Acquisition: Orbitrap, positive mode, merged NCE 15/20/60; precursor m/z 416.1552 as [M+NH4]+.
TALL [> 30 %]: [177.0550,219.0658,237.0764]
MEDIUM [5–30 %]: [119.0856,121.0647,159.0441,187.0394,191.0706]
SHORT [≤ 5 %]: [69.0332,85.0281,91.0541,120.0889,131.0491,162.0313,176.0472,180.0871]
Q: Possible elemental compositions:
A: C18H22O10 (+0.2 ppm), C17H23ClF4N2S (+1.8 ppm), C12H23FN6O4S2 (+1.9 ppm); 88 CHNOPSFCl formulas within 5 ppm
Q: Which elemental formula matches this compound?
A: C18H22O10
Q: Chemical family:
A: Organic oxygen compounds > Organooxygen compounds > Carbohydrates and carbohydrate conjugates
Q: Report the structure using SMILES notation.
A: COc1c(OC2OC(CO)C(O)C(O)C2O)c(CCC(=O)O)cc2ccoc12
Q: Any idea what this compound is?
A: Cnidioside B
